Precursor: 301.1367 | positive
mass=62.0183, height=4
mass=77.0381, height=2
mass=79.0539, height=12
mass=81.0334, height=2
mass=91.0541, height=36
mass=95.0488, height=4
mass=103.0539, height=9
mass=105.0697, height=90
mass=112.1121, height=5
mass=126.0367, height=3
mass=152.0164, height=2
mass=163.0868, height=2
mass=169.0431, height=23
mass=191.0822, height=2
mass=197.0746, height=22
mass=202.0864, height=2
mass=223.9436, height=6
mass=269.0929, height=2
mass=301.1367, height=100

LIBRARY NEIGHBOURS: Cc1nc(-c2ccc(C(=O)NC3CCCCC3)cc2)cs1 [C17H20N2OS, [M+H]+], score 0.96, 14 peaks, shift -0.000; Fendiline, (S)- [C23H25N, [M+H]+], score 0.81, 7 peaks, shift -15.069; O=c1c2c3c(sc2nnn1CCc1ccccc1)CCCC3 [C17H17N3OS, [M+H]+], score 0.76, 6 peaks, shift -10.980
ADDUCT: [M+H]+
FORMULA: C17H20N2OS
FRAGMENTS: 169.0431 C7H9N2OS+; 105.0697 C8H9+; 91.0541 C7H7+
DIAGNOSTIC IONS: 91.0541 = benzyl/tropylium; 77.0381 = phenyl
SMILES: S(CC)c1nc(=O)n(CCc2ccccc2)c2c1CCC2
INSTRUMENT: Orbitrap ID-X
COLLISION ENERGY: stepped or merged NCE 20/45/60
